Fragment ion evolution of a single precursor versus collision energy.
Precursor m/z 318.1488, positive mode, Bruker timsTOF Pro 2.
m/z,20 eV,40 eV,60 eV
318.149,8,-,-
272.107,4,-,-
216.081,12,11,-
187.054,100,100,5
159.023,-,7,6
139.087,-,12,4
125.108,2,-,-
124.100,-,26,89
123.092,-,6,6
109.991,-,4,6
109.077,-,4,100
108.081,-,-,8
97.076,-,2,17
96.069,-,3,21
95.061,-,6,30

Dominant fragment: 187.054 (C7H11N2O2S+) at low energy, 109.077 (C6H9N2+) at high energy.
Which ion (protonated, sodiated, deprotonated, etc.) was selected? [M+H]+
Product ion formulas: 216.081 C8H14N3O2S+; 187.054 C7H11N2O2S+; 124.100 C7H12N2+; 109.077 C6H9N2+; 97.076 C5H9N2+; 96.069 C5H8N2+; 95.061 C5H7N2+
Which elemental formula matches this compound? C13H23N3O4S
Structure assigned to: ethyl 3-(1-ethyl-3,5-dimethyl-1H-pyrazole-4-sulfonamido)-2-methylpropanoate
Proposed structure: CCOC(=O)C(C)CNS(=O)(=O)c1c(C)nn(CC)c1C
